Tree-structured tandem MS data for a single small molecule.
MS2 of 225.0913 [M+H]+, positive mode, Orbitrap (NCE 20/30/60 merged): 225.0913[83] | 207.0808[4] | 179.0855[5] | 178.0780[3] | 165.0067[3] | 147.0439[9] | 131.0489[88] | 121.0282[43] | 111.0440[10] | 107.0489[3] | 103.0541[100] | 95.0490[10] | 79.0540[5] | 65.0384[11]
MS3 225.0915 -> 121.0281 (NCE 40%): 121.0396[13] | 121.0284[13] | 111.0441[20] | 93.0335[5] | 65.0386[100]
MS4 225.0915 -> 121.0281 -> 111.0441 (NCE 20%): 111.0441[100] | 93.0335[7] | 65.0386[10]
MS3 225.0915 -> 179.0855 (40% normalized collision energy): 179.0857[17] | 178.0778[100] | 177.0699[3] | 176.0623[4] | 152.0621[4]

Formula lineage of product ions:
C15H13O2+ -(C8H8)-> C7H5O2+
C15H13O2+ -(CH2O2)-> C14H11+
FORMULA	C15H12O2
SMILES	O=C(C=Cc1ccccc1)c1ccc(O)cc1
NAME	4'-Hydroxychalcone
